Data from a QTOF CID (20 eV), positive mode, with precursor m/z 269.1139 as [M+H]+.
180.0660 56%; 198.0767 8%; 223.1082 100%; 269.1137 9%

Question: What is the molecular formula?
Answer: C12H16N2O5
Question: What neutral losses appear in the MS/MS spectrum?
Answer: CH2O2 (formic acid (or H2O + CO)) to 223.1082
Question: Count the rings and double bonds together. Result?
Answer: 6
Question: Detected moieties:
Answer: carboxylic acid; amide
Question: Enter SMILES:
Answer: CC(NC(=O)c1coc(C2CCOCC2)n1)C(=O)O
